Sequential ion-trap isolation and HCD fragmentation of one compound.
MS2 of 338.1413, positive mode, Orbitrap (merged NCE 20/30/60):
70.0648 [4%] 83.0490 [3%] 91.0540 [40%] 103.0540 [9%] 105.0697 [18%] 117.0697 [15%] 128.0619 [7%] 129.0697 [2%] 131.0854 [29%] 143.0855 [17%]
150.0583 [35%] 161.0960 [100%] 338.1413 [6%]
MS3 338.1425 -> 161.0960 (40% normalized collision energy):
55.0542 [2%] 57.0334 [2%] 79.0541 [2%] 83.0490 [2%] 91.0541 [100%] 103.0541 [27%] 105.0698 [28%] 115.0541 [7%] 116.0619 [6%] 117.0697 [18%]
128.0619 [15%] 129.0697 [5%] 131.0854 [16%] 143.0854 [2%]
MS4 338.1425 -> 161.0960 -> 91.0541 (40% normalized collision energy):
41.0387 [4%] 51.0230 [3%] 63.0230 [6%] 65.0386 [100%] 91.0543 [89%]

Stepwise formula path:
C17H24NO4S+ -(C6H11NO3S)-> C11H13O+ -(C4H6O)-> C7H7+
adduct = [M+H]+
formula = C17H23NO4S
smiles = CS(=O)(=O)C1CCN(C(=O)C2(c3ccccc3)CCOCC2)C1
